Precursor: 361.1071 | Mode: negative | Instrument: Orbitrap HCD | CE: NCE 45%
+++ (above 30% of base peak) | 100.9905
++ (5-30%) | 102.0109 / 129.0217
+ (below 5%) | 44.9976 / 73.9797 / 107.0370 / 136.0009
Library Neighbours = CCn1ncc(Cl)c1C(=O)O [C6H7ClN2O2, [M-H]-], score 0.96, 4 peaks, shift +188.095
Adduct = [M-H]-
Candidate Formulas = C17H19ClN4O3 (-0.5 ppm), C13H23ClF3N2O2P (+1.7 ppm), C11H20ClN8O2P (+2.3 ppm), C16H11FN10 (-2.3 ppm), C11H22F3N4O2PS (-2.6 ppm); 57 CHNOPSFCl formulas within 5 ppm
Formula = C17H19ClN4O3
Smiles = O=C(c1ccc(NC(=O)c2c(Cl)cnn2CC)cc1)N1CCOCC1
Name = 4-chloro-1-ethyl-N-[4-(morpholin-4-ylcarbonyl)phenyl]-1H-pyrazole-5-carboxamide
